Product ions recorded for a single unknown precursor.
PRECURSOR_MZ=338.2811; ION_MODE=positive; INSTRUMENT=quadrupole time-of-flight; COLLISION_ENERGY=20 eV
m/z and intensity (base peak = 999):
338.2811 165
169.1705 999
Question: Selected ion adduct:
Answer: [M+H]+
Question: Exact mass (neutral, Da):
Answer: 337.2729
Question: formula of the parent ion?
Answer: C19H36N3O2+
Question: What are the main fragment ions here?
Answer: 169.1705 C10H21N2+
Question: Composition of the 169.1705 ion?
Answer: C10H21N2+
Question: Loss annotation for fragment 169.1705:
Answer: C9H15NO2
Question: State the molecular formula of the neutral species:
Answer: C19H35N3O2
Question: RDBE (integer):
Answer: 4
Question: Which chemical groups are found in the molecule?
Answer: tertiary amine, urea
Question: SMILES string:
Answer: CC1CC(CCNC(=O)N2CCCN(C3CCCC3)CC2)CCO1
